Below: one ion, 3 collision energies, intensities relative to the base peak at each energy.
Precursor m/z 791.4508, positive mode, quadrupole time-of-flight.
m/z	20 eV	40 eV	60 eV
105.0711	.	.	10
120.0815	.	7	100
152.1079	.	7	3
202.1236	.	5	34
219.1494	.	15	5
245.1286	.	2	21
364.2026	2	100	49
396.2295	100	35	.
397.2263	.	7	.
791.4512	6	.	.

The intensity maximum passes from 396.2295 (C23H30N3O3+) at low energy to 120.0815 (C8H10N+) at high energy.
{"adduct": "[2M+H]+", "fragments": "396.2295 C23H30N3O3+, 364.2026 C22H26N3O2+, 219.1494 C13H19N2O+, 202.1236 C13H16NO+, 120.0815 C8H10N+", "formula": "C23H29N3O3", "smiles": "COCc1ccccc1CNC(=O)NCc1ccc(C(=O)N2CCCCC2)cc1"}
